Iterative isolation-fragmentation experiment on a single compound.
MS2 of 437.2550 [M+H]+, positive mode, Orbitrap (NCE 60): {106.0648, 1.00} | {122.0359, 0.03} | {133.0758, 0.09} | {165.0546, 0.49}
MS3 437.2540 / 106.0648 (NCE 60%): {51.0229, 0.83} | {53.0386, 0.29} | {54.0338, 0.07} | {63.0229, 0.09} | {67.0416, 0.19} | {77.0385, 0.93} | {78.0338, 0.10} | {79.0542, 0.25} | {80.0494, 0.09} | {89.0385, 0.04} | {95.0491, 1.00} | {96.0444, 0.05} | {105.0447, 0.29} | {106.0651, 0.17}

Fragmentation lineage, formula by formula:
C25H33N4O3+, minus C18H25N3O3 gives C7H8N+
Best-fit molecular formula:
C25H32N4O3
Resolved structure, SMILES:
COc1cccc(C(=O)N2CCC3(C2)NCc2ccccc2N=C3NC(C)(C)C)c1OC
